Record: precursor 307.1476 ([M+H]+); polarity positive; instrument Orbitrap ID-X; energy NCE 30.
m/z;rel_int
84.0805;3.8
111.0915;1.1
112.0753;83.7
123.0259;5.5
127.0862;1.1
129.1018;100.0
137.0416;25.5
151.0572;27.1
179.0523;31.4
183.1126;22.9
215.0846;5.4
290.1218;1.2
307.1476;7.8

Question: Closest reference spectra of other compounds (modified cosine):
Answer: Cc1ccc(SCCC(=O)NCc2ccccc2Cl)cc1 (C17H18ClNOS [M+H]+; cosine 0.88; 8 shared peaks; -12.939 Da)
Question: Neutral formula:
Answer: C16H22N2O2S
Question: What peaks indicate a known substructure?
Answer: 84.0805 = tetrahydropyridinium (piperidine type)
Question: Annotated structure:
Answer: C1CN(C(=O)CCSc2ccc(C)cc2)CCC1C(N)=O
Question: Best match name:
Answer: 1-(3-p-Tolylsulfanyl-propionyl)-piperidine-4-carboxylic acid amide
